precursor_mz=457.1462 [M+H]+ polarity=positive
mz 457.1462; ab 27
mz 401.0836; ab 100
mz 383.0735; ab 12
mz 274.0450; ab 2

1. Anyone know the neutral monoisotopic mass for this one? 456.1387
2. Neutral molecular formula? C23H25ClN4O2S
3. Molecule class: Organoheterocyclic compounds / Thienodiazepines
4. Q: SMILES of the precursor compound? Cc1sc2c(c1C)C(c1ccc(Cl)cc1)=NC(CC(=O)OC(C)(C)C)c1nnc(C)n1-2
5. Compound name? (-)-JQ1
6. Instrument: Orbitrap ID-X
7. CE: NCE 20%
